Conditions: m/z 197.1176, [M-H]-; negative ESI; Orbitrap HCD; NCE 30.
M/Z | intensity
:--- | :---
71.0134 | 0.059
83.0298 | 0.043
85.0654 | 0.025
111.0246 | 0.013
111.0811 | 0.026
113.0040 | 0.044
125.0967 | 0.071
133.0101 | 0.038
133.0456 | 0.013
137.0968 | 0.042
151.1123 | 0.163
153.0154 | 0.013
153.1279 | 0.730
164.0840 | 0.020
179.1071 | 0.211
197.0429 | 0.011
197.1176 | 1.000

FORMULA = C11H18O3
SMILES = O=C(O)C1CC(O)(C2CCCCC2)C1
NAME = 3-cyclohexyl-3-hydroxycyclobutane-1-carboxylic acid
